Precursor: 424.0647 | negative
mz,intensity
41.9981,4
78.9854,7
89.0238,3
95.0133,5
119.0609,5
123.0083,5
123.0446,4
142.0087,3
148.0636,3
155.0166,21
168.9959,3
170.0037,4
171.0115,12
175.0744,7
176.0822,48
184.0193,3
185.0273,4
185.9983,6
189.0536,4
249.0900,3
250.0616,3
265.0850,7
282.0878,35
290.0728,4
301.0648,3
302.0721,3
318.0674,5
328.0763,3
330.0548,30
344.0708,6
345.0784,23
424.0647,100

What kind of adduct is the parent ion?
[M-H]-
Formula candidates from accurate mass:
C15H13F2N7O4S (+0.5 ppm), C17H19N3O6S2 (+1.1 ppm), C11H18ClFN9O2PS (+1.3 ppm), C16H15N3O11 (+3.1 ppm), C16H14F2N5O5P (+4.5 ppm); 126 CHNOPSFCl formulas within 5 ppm
Write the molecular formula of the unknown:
C17H19N3O6S2
Structure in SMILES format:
COc1ccc(S(C)(=O)=O)cc1S(=O)(=O)Nc1ccc2c(c1)CN(C)C(=O)N2
Instrument:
Orbitrap ID-X
Collision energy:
NCE 20/45/60 merged
